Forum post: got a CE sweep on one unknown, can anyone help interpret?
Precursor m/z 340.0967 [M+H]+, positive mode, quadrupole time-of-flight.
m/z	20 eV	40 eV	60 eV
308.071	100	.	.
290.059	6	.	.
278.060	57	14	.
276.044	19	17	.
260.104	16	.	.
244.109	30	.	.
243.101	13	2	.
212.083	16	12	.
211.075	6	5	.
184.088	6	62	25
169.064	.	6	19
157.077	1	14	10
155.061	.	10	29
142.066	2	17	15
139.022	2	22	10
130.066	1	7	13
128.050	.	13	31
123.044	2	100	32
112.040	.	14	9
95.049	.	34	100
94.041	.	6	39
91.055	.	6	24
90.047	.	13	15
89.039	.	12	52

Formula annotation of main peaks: 308.071 C13H14N3O4S+; 278.060 C12H12N3O3S+; 276.044 C12H10N3O3S+; 139.022 C7H7OS+; 94.041 C4H4N3+; 91.055 C7H7+; 90.047 C7H6+; 89.039 C7H5+. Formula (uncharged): C14H17N3O5S. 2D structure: COCc1cccc(S(=O)(=O)Nc2cc(C(=O)OC)nn2C)c1. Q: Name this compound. methyl 5-[3-(methoxymethyl)benzenesulfonamido]-1-methyl-1H-pyrazole-3-carboxylate.
